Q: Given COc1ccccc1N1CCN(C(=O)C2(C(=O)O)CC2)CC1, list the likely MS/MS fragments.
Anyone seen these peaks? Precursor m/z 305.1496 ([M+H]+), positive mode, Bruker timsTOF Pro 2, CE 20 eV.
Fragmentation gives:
<peaks>
113.024;0.02
138.092;0.09
150.092;0.04
182.082;0.07
190.110;0.03
191.118;0.03
193.134;0.94
218.118;0.15
261.160;0.35
262.108;0.08
269.129;0.04
287.140;0.09
305.150;1.00
</peaks>
